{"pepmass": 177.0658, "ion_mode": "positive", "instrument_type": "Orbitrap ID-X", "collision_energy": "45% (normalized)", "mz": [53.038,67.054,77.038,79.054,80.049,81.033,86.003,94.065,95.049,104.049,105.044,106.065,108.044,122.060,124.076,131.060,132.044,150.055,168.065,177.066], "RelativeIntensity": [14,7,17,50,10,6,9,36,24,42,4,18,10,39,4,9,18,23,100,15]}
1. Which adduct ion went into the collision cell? [M+H]+
2. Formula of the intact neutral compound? C9H8N2O2
3. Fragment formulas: 131.060 C8H7N2+
4. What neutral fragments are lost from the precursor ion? CH2O2 (formic acid (or H2O + CO)) to 131.060
5. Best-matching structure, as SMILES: Cc1c(C(=O)O)ccc2cncn12
